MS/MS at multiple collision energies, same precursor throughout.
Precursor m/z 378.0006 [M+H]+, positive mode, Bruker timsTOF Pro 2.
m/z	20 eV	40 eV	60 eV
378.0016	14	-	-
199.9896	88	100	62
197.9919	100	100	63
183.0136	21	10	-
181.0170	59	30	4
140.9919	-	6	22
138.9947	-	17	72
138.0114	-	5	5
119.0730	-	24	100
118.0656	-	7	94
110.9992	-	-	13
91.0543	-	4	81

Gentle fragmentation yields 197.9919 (C8H9BrN+) as the main ion, while stronger fragmentation makes 119.0730 (C8H9N+) the main ion.
FRAGMENTS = 197.9919 C8H9BrN+; 181.0170 C8H6ClN2O+; 119.0730 C8H9N+; 118.0656 C8H8N+; 110.9992 C6H4Cl+; 91.0543 C7H7+
FORMULA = C16H13BrClN3O
SMILES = Cc1ccc(NCc2nnc(-c3ccccc3Cl)o2)c(Br)c1
